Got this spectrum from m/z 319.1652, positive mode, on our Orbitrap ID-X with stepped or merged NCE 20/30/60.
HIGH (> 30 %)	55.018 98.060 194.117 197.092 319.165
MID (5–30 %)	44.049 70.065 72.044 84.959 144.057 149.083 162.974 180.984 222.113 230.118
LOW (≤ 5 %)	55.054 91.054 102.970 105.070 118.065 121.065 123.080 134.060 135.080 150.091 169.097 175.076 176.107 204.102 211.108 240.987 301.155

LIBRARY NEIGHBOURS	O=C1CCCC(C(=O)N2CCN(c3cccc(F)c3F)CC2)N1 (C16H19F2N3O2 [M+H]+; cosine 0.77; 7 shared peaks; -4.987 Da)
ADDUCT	[M+H]+
CANDIDATE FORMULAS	C17H22N2O4 (-0.1 ppm), C13H26F3O3P (+2.4 ppm), C18H23FN2S (+4.2 ppm); 17 CHNOPSFCl formulas within 5 ppm
FORMULA	C17H22N2O4
FRAGMENTS	194.117 C11H16NO2+; 98.060 C5H8NO+; 55.018 C3H3O+
RDBE	8
SMILES	COc1cccc(C2CN(C(=O)C3CCCC(=O)N3)CCO2)c1
